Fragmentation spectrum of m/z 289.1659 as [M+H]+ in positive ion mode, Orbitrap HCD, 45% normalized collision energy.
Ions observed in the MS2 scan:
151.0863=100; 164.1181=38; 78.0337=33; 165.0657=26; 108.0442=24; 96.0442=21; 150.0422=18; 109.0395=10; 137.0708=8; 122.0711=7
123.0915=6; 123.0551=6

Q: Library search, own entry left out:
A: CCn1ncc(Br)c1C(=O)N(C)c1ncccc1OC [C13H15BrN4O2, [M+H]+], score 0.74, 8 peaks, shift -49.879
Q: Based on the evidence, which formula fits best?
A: C15H20N4O2
Q: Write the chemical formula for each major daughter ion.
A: 164.1181 C9H14N3+; 151.0863 C8H11N2O+; 78.0337 C5H4N+
Q: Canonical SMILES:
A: COc1cccnc1N(C)C(=O)c1cc(C(C)C)nn1C
